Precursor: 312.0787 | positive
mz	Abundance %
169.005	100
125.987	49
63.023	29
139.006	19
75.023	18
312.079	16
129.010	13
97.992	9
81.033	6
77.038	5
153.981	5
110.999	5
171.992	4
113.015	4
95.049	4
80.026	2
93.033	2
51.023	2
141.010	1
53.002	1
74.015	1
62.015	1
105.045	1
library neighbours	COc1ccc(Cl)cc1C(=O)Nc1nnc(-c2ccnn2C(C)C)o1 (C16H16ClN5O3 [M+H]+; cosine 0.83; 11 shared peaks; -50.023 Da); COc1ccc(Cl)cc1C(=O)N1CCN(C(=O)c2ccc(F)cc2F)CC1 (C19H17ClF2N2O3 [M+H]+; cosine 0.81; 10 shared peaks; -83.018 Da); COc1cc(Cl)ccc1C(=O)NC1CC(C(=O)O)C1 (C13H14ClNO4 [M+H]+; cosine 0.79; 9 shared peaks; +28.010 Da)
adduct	[M+H]+
formula	C18H14ClNO2
groups	amide, methoxy, benzene ring, aryl chloride
smiles	COc1ccc(Cl)cc1C(=O)Nc1ccc2ccccc2c1
instrument	Orbitrap ID-X, MSn scans merged into one pseudo-MS2
collision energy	merged NCE 20/30/40/60
